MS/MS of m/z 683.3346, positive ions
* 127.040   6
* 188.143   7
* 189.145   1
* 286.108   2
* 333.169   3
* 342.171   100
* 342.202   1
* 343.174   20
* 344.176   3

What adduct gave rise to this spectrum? [2M+H]+
Mass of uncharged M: 341.1627
Formula: C20H23NO4
Structure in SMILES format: COc1coc(C(=O)N2CCc3ccc(C(C)(C)C)cc3C2)cc1=O
Which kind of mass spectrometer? Bruker timsTOF Pro 2
Collision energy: stepped 20/40/60 eV
CCS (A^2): 265.4
